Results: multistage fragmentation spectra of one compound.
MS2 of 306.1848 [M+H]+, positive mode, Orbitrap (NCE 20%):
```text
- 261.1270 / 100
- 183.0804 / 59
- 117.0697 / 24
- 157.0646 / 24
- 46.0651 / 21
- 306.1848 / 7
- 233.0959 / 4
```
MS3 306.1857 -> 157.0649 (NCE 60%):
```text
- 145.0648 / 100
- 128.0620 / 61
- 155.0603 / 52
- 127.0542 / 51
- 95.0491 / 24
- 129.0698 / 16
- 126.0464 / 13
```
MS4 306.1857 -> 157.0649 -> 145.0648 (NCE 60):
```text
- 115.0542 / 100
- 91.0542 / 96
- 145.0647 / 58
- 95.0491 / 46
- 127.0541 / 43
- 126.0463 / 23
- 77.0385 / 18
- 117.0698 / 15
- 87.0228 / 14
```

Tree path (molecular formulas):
C21H24NO+ -(C10H15N)-> C11H9O+ -(C)-> C10H9O+
1. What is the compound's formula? C21H23NO
2. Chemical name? Dapoxetine
3. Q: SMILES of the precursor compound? CN(C)C(CCOc1cccc2ccccc12)c1ccccc1
